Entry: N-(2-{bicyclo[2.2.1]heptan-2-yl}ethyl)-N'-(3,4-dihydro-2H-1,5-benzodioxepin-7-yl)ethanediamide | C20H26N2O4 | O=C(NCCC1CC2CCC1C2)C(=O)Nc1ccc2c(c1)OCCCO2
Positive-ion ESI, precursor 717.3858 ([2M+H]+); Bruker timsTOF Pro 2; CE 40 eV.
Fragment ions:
| m/z | rel. int. | ion |
|---|---|---|
| 359.1972 | 999 | C20H27N2O4+ |
| 166.0873 | 144 | C9H12NO2+ |
| 176.0727 | 75 |  |
| 176.0627 | 35 |  |
